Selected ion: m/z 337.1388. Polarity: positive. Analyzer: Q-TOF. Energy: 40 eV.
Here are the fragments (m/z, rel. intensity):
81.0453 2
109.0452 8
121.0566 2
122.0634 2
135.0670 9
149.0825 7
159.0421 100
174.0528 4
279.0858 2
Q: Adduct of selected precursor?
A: [M+H]+
Q: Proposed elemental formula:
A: C15H15F3N6
Q: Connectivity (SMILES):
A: CCN(Cc1ccc(C(F)(F)F)cc1)c1ncnc2c1nnn2C
Q: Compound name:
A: N-ethyl-3-methyl-N-{[4-(trifluoromethyl)phenyl]methyl}-3H-[1,2,3]triazolo[4,5-d]pyrimidin-7-amine
